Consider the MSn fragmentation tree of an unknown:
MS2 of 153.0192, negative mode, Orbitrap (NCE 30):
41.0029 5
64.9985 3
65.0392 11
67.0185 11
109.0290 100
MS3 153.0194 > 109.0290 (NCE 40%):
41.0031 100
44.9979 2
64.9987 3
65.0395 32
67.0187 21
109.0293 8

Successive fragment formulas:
C7H5O4- -(CO2)-> C6H5O2-
Which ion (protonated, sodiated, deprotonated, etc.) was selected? [M-H]-
Which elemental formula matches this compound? C7H6O4
Which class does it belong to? Benzenoids > Benzene and substituted derivatives > Benzoic acids and derivatives
Name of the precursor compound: 3,5-DIHYDROXYBENZOIC ACID
Proposed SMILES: O=C(O)c1cc(O)cc(O)c1
